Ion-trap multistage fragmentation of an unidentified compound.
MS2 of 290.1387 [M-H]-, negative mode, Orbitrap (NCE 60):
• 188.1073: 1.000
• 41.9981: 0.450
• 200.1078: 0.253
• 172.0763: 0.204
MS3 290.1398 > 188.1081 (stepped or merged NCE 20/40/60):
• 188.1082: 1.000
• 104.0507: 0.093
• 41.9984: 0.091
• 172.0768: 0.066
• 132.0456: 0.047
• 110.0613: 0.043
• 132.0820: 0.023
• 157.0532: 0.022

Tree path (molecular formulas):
C16H20NO4- -(C4H6O3)-> C12H14NO-
So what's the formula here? C16H21NO4
Structure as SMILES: O=C(O)CCN(Cc1ccccc1)C(=O)C1CCOCC1
